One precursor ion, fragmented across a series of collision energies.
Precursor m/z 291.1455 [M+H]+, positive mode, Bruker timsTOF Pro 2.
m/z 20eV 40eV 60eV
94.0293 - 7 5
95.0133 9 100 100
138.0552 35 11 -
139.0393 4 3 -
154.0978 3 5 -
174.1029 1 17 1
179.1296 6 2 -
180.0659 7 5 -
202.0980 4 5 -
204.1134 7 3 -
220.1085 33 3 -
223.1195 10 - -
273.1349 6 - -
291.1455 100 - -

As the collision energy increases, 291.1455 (C14H19N4O3+) gives way to 95.0133 (C5H3O2+) as the dominant ion.
FRAGMENTS	223.1195 C10H15N4O2+; 138.0552 C7H8NO2+; 95.0133 C5H3O2+
FORMULA	C14H18N4O3
SMILES	CCCc1n[nH]c(C2CN(C(=O)c3ccco3)CCO2)n1
